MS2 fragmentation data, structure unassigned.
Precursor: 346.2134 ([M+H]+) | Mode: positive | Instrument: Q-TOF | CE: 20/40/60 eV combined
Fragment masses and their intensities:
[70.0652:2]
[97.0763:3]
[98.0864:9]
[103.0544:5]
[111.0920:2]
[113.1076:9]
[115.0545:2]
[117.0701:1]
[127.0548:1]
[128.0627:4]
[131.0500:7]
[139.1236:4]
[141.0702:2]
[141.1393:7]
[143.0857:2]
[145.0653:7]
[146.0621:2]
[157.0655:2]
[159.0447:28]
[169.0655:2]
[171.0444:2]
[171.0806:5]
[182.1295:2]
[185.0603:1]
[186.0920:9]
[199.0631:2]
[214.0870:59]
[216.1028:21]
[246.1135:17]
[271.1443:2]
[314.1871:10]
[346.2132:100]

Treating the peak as [M+H]+ leaves a neutral of 346.2134 - 1.0073 = 345.2061 Da.
Formula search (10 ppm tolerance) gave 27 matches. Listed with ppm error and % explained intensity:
C10H29FN7O3P +2.2 ppm, 81%
C19H27N3O3 +2.6 ppm, 95%
C9H25F2N9O3 +3.7 ppm, 81%
We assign C19H27N3O3, which fits the MS/MS peaks best (+2.6 ppm; RDBE = 8).
Interpretation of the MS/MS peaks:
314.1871 C18H24N3O2+, loss of methanol (CH4O)
246.1135 C14H16NO3+, loss of C5H12N2
216.1028 C13H14NO2+, loss of C6H14N2O
214.0870 C13H12NO2+, loss of C6H16N2O
186.0920 C12H12NO+, loss of C7H16N2O2
159.0447 C10H7O2+, loss of C9H21N3O
141.1393 C8H17N2+, loss of C11H11NO3
131.0500 C9H7O+, loss of C10H21N3O2
113.1076 C6H13N2+, loss of C13H15NO3
Substructure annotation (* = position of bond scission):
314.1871 *Cc1c(C(=O)NC(C)CN2CCN(C)CC2)oc2ccccc12
246.1135 *CC(C)NC(=O)c1oc2ccccc2c1COC
216.1028 *Cc1c(C(=O)NC(C)C*)oc2ccccc12
214.0870 *Cc1c(C(=O)NC(C)C*)oc2ccccc12
Formula C19H27N3O3 - structure COCc1c(C(=O)NC(C)CN2CCN(C)CC2)oc2ccccc12.
Can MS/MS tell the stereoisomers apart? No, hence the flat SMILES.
